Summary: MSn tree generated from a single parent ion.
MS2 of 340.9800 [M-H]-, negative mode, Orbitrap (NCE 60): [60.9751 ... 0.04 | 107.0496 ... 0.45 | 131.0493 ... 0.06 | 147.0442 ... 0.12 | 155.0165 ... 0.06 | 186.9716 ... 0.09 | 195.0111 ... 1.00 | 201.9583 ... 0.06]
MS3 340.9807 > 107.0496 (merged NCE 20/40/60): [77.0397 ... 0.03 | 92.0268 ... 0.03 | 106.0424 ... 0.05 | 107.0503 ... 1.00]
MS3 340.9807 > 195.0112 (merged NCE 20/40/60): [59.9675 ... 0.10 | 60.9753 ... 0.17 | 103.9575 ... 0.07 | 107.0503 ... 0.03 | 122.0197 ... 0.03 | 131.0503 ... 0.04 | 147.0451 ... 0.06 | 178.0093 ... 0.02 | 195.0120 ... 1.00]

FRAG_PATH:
C15H11Cl2O3S- -(C6H4Cl2)-> C9H7O3S-
Formula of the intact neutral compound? C15H12Cl2O3S. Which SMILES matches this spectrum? Cc1ccc(S(=O)(=O)CC(=O)c2ccc(Cl)c(Cl)c2)cc1.
